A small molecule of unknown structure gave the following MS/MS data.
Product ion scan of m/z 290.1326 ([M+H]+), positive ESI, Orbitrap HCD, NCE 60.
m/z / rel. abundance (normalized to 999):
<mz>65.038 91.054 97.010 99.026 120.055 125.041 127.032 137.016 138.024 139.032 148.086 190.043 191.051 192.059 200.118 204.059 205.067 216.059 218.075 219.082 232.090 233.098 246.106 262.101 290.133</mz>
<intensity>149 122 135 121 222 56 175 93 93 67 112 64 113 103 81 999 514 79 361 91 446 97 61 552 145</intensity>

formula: C15H19N3OS
smiles: c1sc(-c2ccnc(NCC)c2)nc1C1CCOCC1
